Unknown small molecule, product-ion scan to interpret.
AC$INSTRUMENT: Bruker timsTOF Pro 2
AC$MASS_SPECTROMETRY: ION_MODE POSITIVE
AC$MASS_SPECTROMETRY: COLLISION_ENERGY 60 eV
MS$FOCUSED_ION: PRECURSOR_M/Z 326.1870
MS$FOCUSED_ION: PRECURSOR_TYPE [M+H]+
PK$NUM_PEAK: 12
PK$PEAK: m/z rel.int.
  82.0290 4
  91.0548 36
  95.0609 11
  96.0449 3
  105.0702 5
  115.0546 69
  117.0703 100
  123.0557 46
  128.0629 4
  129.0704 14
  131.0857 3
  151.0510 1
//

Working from [M+H]+: M = 326.1870 - 1.0073 = 325.1797 Da.
27 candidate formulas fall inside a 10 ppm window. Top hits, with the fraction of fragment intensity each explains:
C16H24FN3O3 -1.4 ppm, 99%
C19H23N3O2 +2.1 ppm, 99%
C12H20FN9O +6.9 ppm, 98%
C16H27N3O2S -8.2 ppm, 99%
Equal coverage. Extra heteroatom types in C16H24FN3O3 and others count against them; C19H23N3O2 stands (+2.1 ppm, RDBE 10).
Fragment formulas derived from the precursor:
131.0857 C10H11+, loss of C9H13N3O2
129.0704 C10H9+, loss of C9H15N3O2
128.0629 C10H8+, loss of C9H16N3O2
123.0557 C6H7N2O+, loss of C13H17NO
117.0703 C9H9+, loss of C10H15N3O2
115.0546 C9H7+, loss of C10H17N3O2
105.0702 C8H9+, loss of C11H15N3O2
95.0609 C5H7N2+, loss of C14H17NO2
91.0548 C7H7+, loss of C12H17N3O2; benzyl/tropylium
Correct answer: C1Cc2ccccc2C(CCC)N1C(=O)c1nc(C)c(C)[nH]c1=O with formula C19H23N3O2
